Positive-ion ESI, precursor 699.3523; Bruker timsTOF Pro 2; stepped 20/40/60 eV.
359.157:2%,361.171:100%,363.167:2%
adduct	[2M+Na]+
neutral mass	338.1817
formula	C15H25F3N2O3
rdbe	3
